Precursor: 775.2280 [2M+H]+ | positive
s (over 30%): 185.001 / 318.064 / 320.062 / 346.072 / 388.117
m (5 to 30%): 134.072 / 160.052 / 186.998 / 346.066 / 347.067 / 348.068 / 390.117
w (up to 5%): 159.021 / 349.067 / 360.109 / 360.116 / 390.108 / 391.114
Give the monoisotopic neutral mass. 387.1098. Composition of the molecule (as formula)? C18H18ClN5O3. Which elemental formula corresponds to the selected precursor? C36H37Cl2N10O6+. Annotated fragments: 388.117 C18H19ClN5O3+; 185.001 C8H6ClO3+; 159.021 C7H8ClO2+. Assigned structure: Clc1cc(C(=O)Nc2cccc(-n3cnnn3)c2)cc(OC)c1OC(C)C. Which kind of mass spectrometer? Bruker timsTOF Pro 2. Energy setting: 40 eV. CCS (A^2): 272.8.
